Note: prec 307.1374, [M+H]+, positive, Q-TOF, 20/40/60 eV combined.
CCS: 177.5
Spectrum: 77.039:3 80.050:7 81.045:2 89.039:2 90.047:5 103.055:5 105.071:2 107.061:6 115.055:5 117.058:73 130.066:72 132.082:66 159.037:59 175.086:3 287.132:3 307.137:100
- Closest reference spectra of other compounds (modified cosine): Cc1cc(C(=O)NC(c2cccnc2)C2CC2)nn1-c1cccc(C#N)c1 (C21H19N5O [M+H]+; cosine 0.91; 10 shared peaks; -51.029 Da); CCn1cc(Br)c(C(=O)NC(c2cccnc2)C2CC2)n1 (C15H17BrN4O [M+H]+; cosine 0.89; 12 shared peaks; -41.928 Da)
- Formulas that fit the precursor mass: C17H20ClFN2 (+0.7 ppm), C15H16F2N4O (+3.0 ppm), C9H18F4N4O3 (-4.5 ppm); 32 CHNOPSFCl formulas within 10 ppm
- Molecular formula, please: C15H16F2N4O
- Composition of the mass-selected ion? C15H17F2N4O+
- Structure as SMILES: Cn1nc(C(=O)NC(c2cccnc2)C2CC2)cc1C(F)F
